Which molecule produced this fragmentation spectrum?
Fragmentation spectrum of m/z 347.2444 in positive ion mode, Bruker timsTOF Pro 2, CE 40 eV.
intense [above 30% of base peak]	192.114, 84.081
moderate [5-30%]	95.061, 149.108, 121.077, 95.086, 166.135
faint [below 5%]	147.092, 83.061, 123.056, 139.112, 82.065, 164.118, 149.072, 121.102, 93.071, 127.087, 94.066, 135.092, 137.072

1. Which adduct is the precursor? [M+H]+
2. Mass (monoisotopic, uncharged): 346.2369
3. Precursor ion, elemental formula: C19H31N4O2+
4. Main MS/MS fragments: 192.114 C10H14N3O+, 166.135 C9H16N3+, 149.108 C9H13N2+, 147.092 C9H11N2+, 121.077 C7H9N2+, 95.086 C7H11+, 95.061 C5H7N2+, 84.081 C5H10N+
5. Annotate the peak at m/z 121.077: C7H9N2+
6. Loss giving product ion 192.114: C9H17NO
7. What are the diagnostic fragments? 84.081 = tetrahydropyridinium (piperidine type)
8. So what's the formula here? C19H30N4O2
9. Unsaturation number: 7
10. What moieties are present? urea; piperidine; pyrazole
11. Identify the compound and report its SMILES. Cn1nccc1C1CCCCN1C(=O)NC1CCCC12CCOCC2
